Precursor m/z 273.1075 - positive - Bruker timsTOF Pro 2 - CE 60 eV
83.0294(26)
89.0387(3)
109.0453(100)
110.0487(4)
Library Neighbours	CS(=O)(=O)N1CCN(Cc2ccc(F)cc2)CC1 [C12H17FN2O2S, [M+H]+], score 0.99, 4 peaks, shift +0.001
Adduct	[M+H]+
Candidate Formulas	C10H11F3N6 (+1.8 ppm), C12H17FN2O2S (+2.7 ppm), C7H13ClN10 (-4.0 ppm), C11H19ClF2O3 (+4.2 ppm), C7H20N4O3S2 (+9.3 ppm); 29 CHNOPSFCl formulas within 10 ppm
Formula	C12H17FN2O2S
Diagnostic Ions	109.0453 = fluorobenzyl
Groups	primary amine, sulfonamide, benzene ring, piperidine, aryl fluoride
Smiles	NC1CCCN(S(=O)(=O)Cc2ccc(F)cc2)C1
